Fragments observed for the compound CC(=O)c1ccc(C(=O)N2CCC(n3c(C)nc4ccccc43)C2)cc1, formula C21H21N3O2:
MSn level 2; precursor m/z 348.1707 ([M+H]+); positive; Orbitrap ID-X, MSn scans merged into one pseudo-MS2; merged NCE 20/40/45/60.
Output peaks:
**tall, above 30% of base peak** 91.054 [C7H7+]; 348.170 [C21H22N3O2+]; 147.044 [C9H7O2+]; 65.038; 133.076 [C8H9N2+]; 216.102 [C13H14NO2+]
**medium, 5-30%** 43.018 [C2H3O+]; 147.055; 119.049 [C8H7O+]; 92.049 [C6H6N+]; 95.049
